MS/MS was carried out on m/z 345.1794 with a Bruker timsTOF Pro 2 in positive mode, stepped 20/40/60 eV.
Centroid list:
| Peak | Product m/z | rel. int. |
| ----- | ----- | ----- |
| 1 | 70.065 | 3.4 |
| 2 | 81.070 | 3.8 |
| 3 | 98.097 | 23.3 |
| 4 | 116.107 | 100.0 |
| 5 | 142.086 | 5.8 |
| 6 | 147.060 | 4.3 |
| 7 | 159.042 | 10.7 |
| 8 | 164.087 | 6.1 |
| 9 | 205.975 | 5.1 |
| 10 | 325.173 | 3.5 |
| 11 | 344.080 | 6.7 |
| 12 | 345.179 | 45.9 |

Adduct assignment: [M+H]+
Precursor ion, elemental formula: C17H24F3N2O2+
Which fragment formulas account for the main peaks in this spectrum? 159.042 C8H6F3+; 116.107 C6H14NO+; 98.097 C6H12N+
Molecular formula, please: C17H23F3N2O2
Number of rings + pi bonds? 6
Enter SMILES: CC(Cc1ccccc1C(F)(F)F)NC(=O)N1CCCC(CO)C1
